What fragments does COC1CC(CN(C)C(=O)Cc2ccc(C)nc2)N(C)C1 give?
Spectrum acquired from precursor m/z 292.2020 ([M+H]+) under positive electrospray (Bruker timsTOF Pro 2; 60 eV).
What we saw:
77.0399 : 40
79.0554 : 27
80.0505 : 25
94.0663 : 23
96.0818 : 44
106.0662 : 84
128.1078 : 23
134.0610 : 100
CCS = 168.4
